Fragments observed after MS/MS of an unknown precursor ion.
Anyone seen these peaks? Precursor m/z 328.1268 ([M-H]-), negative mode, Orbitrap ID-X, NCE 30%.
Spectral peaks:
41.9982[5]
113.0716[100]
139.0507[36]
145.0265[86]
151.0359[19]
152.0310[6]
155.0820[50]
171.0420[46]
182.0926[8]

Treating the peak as [M-H]- leaves a neutral of 328.1268 + 1.0073 = 329.1341 Da.
Note: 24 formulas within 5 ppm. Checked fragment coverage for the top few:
C8H15F4N9O +1.5 ppm, 59%
C12H19N5O6 +1.7 ppm, 58%
C13H15N9O2 -2.4 ppm, 93%
C15H18F3N3O2 -3.1 ppm, 100%
C10H24N3O7P -3.4 ppm, 82%
C13H15N9O2 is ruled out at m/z 152.0310, a fragment that C15H18F3N3O2 explains as C8H4F2N-.
Scoring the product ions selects C15H18F3N3O2 (mass error -3.1 ppm, RDBE 7).
Fragment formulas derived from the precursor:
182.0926 C8H12N3O2-, loss of C7H5F3
171.0420 C9H6F3-, loss of C6H11N3O2
155.0820 C7H11N2O2-, loss of C8H6F3N
152.0310 C8H4F2N-, loss of C7H13FN2O2
151.0359 C9H5F2-, loss of C6H12FN3O2
145.0265 C7H4F3-, loss of C8H13N3O2
139.0507 C6H7N2O2-, loss of C9H10F3N
113.0716 C5H9N2O-, loss of C10H8F3NO
41.9982 CNO-, loss of C14H17F3N2O; cyanate
Likely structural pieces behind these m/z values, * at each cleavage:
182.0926 *C(N)CC(=O)NCC(=O)NC1CC1
171.0420 *CC(*)Cc1cc(F)c(F)cc1F
155.0820 *CC(=O)NCC(=O)NC1CC1
145.0265 *Cc1cc(F)c(F)cc1F
Conclusion: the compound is NC(CC(=O)NCC(=O)NC1CC1)Cc1cc(F)c(F)cc1F, formula C15H18F3N3O2.
